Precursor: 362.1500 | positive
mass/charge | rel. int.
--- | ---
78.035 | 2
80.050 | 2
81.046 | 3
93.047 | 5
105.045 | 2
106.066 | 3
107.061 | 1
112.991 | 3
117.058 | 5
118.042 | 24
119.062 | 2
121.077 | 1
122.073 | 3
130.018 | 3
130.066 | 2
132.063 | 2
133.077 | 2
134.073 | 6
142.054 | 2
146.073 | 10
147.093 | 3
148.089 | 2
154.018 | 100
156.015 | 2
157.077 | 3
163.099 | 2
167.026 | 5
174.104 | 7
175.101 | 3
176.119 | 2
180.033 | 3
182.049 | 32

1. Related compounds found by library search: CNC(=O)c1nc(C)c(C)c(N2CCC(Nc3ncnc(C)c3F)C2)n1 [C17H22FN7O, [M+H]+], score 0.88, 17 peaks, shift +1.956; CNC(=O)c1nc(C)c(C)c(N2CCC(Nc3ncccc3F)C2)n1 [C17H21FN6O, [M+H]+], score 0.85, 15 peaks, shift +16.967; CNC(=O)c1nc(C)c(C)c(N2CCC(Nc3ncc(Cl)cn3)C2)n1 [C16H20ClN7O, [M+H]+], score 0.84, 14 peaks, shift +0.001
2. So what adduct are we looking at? [M+H]+
3. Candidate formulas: C14H29Cl2NO5 (+1.2 ppm), C16H20ClN7O (+2.6 ppm), C11H20FN9O2S (-4.8 ppm); 80 CHNOPSFCl formulas within 10 ppm
4. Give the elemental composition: C16H20ClN7O
5. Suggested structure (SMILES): CNC(=O)c1nc(C)c(C)c(N2CCC(Nc3ncncc3Cl)C2)n1
6. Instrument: Bruker timsTOF Pro 2
7. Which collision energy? 60 eV
8. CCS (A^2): 188.9
